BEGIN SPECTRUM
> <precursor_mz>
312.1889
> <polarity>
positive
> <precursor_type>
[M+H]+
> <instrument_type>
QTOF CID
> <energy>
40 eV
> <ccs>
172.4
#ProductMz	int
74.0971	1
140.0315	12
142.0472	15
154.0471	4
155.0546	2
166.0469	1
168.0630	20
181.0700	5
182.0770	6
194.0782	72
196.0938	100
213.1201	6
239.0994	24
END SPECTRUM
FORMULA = C16H23F2N3O
SMILES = O=C(NCC1CCN(c2ccc(F)c(F)c2)C1)NC(C)CC
